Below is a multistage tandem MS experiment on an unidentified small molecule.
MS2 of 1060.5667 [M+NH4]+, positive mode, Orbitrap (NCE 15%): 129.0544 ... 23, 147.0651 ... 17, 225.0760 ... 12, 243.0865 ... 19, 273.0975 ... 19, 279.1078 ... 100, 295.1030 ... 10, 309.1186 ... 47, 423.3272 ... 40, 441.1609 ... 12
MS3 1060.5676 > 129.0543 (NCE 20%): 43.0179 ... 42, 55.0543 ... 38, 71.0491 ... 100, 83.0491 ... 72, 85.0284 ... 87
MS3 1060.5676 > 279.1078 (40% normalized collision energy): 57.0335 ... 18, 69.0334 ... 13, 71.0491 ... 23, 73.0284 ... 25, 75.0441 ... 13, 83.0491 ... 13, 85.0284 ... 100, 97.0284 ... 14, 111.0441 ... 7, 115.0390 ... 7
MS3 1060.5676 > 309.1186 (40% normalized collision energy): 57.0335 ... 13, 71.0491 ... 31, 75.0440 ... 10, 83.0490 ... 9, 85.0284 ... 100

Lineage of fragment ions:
C52H86NO21+ -(C46H77NO18)-> C6H9O3+
C52H86NO21+ -(C40H65NO12)-> C12H21O9+
FORMULA: C52H82O21
NP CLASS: Terpenoids; Triterpenoids; Oleanane triterpenoids
SMILES: CC1OC(OC2C(CO)OC(OC3CCC4(C)C(CCC5(C)C4CC=C4C6CC(=C)CCC6(C(=O)OC6OC(CO)C(O)C(O)C6O)CCC45C)C3(C)C)C(O)C2OC2OCC(O)C(O)C2O)C(O)C(O)C1O
REPORTED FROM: Euptelea polyandra
